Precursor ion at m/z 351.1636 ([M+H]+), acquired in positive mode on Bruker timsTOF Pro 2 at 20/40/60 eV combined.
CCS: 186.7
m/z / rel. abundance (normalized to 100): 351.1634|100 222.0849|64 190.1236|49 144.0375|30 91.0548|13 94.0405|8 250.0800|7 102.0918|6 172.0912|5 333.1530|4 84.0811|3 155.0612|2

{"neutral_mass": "350.1554", "candidate_formulas": "C18H24FN2O2P (+1.1 ppm), C17H20F2N4O2 (+2.5 ppm), C14H24ClF5N2 (+4.3 ppm), C10H23N8O4P (-4.8 ppm); 57 CHNOPSFCl formulas within 10 ppm", "formula": "C17H20F2N4O2", "fragments": "222.0849 C11H10F2N3+; 144.0375 C5H4F2N3+; 91.0548 C7H7+", "diagnostic_ions": "91.0548 = benzyl/tropylium; 84.0811 = tetrahydropyridinium (piperidine type)", "groups": "amide; alcohol; tertiary amine; benzene ring; piperidine; pyrazole", "smiles": "O=C(Nc1cnn(C(F)F)c1)C(c1ccccc1)N1CCC(O)CC1", "name": "N-[1-(difluoromethyl)-1H-pyrazol-4-yl]-2-(4-hydroxypiperidin-1-yl)-2-phenylacetamide"}
